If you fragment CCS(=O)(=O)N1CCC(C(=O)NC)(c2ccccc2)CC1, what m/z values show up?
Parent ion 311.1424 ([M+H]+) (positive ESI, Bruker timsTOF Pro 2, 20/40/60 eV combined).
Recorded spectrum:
Abundant (> 30 %): 131.086 [C10H11+], 252.106 [C13H18NO2S+]
Less abundant (5–30 %): 91.055 [C7H7+], 117.070 [C9H9+], 122.028 [C3H8NO2S+], 143.086 [C11H11+], 148.044 [C5H10NO2S+], 160.113 [C11H14N+], 254.104, 311.143 [C15H23N2O3S+]
Low abundance (≤ 5 %): 103.055 [C8H7+], 115.055 [C9H7+], 116.063 [C9H8+], 128.062 [C10H8+], 129.070 [C10H9+], 144.085, 159.105 [C11H13N+]
Ion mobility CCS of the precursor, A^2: 167.0
